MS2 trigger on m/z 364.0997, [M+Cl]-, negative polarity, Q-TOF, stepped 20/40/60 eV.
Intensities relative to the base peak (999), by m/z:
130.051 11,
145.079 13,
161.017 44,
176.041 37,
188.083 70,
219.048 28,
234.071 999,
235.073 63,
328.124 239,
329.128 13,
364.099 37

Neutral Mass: 329.1310
Precursor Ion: C16H19ClN5OS-
Fragments: 328.124 C16H18N5OS-; 234.071 C11H12N3OS-; 188.083 C10H10N3O-
Neutral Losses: ClH (hydrogen chloride) to 328.124
Formula: C16H19N5OS
Rdbe: 10
Groups: amide; thioether; benzene ring; imidazole
Name: N-[(5-methyl-1H-imidazol-4-yl)methyl]-2-{2-[(methylsulfanyl)methyl]-1H-1,3-benzodiazol-1-yl}acetamide
Smiles: CSCc1nc2ccccc2n1CC(=O)NCc1nc[nH]c1C
